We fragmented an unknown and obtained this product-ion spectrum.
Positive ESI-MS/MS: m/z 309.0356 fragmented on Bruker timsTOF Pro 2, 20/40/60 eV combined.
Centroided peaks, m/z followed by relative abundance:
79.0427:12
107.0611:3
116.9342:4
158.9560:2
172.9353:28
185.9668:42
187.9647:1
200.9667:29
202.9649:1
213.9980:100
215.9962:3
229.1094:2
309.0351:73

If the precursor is [M+H]+, then M = 309.0356 - 1.0073 = 308.0283 Da.
Allowing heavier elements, C12H13BrN4O fits at +3.4 ppm (RDBE 8).
Major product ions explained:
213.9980 C7H9BrN3+, loss of C5H5NO
200.9667 C6H6BrN2O+, loss of C6H8N2
185.9668 C5H5BrN3+, loss of C7H9NO
172.9353 C4H2BrN2O+, loss of C8H12N2
79.0427 C5H5N+, loss of C7H9BrN3O
Cleaved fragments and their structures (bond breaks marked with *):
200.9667 *C(=O)c1nn(CC)cc1Br
172.9353 *C(=O)c1nn(*)cc1Br
79.0427 *c1cccnc1
Structure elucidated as CCn1cc(Br)c(C(=O)N(C)c2cccnc2)n1; its formula is C12H13BrN4O.
